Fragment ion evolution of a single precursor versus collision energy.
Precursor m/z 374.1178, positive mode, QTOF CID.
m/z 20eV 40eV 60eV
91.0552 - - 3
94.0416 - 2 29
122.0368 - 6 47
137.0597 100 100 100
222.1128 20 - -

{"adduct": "[M+H]+", "formula": "C18H19N3O4S", "smiles": "COc1ccc(CN2CCOCC2c2nc(-c3cccs3)no2)cc1O"}
